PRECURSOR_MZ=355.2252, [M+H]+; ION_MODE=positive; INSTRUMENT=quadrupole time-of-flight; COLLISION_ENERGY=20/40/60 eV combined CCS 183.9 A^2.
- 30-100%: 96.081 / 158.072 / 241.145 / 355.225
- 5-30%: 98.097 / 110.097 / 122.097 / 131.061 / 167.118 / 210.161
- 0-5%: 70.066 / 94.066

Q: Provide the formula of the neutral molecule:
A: C19H26N6O
Q: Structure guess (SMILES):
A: NC(=O)C1CCCN1C1CCN(Cc2ncnn2-c2ccccc2)CC1
